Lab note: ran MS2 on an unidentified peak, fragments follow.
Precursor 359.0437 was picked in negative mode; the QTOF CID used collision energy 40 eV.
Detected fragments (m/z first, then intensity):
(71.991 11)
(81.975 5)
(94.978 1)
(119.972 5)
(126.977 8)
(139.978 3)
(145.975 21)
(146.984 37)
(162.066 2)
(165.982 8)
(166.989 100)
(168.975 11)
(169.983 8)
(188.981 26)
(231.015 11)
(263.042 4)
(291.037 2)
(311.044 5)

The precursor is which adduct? [M-H]-
Formula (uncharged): C13H11F3N4O3S
In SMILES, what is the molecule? COc1ncccc1CNC(=O)C(=O)Nc1nc(C(F)(F)F)cs1
